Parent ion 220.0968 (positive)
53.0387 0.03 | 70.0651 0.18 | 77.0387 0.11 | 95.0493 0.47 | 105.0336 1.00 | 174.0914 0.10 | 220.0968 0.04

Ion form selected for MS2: [M+H]+. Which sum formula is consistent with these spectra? C12H13NO3. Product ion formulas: 105.0336 C7H5O+, 77.0387 C6H5+, 70.0651 C4H8N+. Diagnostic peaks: 105.0336 = benzoyl, 77.0387 = phenyl, 70.0651 = pyrrolinium (proline/pyrrolidine immonium). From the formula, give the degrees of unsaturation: 7. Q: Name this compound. 1-benzoylpyrrolidine-2-carboxylic acid. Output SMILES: O=C(O)C1CCCN1C(=O)c1ccccc1. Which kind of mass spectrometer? Orbitrap ID-X. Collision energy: stepped or merged NCE 20/30/60.
